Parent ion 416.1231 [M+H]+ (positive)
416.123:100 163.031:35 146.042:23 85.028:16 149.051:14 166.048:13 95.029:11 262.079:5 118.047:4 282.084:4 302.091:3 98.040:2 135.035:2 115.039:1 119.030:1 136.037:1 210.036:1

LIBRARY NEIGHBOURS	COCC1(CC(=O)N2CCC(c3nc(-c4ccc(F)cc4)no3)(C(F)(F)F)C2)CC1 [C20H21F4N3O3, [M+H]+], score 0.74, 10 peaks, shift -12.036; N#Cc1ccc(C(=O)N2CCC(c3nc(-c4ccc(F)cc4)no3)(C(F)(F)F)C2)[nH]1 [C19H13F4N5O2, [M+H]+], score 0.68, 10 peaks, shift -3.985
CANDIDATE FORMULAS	C18H17F4N3O4 (+0.7 ppm), C16H28ClFNO4PS (+2.2 ppm), C11H14F5N9O3 (+4.4 ppm); 193 CHNOPSFCl formulas within 10 ppm
FORMULA	C18H17F4N3O4
PRECURSOR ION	C18H18F4N3O4+
SMILES	O=C(N1CCC(c2nc(-c3cccc(F)c3)no2)(C(F)(F)F)C1)C1(CO)COC1
NAME	(3-{3-[3-(3-fluorophenyl)-1,2,4-oxadiazol-5-yl]-3-(trifluoromethyl)pyrrolidine-1-carbonyl}oxetan-3-yl)methanol
INSTRUMENT	Bruker timsTOF Pro 2
COLLISION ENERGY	stepped 20/40/60 eV
CCS	190.1
